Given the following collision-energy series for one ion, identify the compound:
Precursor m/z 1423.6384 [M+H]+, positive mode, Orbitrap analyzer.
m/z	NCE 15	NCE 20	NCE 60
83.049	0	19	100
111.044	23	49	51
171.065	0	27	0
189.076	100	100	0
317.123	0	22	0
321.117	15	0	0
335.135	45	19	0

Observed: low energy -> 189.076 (C8H13O5+) base peak; high energy -> 83.049 (C5H7O+) base peak.
Fragmentation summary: 189.076 C8H13O5+; 171.065 C8H11O4+; 83.049 C5H7O+. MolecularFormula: C66H102O33. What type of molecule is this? Prenol lipids / Terpene glycosides. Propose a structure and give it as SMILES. C12=CCC3C4(C)CCC(OC5OC(C(=O)O)C(O)C(O)C5OC5OC(CO)C(O)C(O)C5O)C(C)(C=O)C4CCC3(C)C1(C)CC(O)C1(C(=O)OC3OC(C)C(OC(C)=O)C(OC4OC(CO)C(O)C4O)C3OC3OC(C)C(OC4OCC(O)C(O)C4O)C(O)C3O)CCC(C)(C)CC21.
